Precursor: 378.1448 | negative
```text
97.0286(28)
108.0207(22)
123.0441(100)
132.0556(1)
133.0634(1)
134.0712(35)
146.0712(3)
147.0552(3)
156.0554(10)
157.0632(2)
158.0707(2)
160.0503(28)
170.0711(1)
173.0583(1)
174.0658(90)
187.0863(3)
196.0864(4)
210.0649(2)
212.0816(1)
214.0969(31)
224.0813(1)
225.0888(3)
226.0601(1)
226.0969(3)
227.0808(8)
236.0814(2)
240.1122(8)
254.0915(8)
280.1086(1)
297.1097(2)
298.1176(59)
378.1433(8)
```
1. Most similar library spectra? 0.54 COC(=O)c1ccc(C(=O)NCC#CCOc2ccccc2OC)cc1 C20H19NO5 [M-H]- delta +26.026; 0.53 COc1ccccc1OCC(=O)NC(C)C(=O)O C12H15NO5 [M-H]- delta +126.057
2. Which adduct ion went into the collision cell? [M-H]-
3. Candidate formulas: C12H27ClFN3O7 (-0.2 ppm), C21H21N3O4 (-3.0 ppm), C12H23FN7O4P (-3.3 ppm); 46 CHNOPSFCl formulas within 5 ppm
4. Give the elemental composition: C21H21N3O4
5. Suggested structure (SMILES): COc1ccccc1OCC(=O)Nc1c(C#N)c(C)c(C)n1Cc1ccco1
6. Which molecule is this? N-[3-cyano-1-(2-furylmethyl)-4,5-dimethyl-1H-pyrrol-2-yl]-2-(2-methoxyphenoxy)acetamide
7. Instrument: Orbitrap ID-X
8. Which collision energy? 30% (normalized)
